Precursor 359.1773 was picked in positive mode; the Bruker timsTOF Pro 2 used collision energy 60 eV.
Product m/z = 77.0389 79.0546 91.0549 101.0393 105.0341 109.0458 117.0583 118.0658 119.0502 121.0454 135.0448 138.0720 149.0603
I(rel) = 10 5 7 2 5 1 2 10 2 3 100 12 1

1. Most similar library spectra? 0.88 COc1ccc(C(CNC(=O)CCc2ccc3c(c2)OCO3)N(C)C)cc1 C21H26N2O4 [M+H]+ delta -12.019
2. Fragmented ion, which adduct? [M+H]+
3. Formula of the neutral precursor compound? C20H23FN2O3
4. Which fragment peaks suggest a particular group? 77.0389 = phenyl
5. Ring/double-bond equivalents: 10
6. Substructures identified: amide; tertiary amine; benzene ring; aryl fluoride
7. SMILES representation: Fc1cccc(C(CNC(=O)CCc2ccc3c(c2)OCO3)N(C)C)c1
